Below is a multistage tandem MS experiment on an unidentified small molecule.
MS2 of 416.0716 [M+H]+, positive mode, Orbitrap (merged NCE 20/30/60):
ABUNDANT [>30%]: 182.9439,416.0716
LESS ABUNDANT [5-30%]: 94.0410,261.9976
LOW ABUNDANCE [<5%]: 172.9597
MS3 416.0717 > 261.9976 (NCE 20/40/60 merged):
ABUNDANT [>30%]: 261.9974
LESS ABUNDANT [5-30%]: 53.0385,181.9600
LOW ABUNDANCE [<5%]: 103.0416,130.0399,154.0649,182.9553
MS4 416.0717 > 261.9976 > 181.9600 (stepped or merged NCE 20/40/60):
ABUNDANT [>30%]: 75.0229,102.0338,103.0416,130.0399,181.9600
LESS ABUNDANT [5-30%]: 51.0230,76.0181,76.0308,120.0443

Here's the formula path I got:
C18H19BrN5O2+ -(C7H10N2O2)-> C11H9BrN3+ -(C4H4N2)-> C7H5BrN+
Assigned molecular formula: C18H18BrN5O2. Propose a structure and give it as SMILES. CCCc1cc(=O)nc(-n2nc(C)cc2NC(=O)c2ccccc2Br)[nH]1.
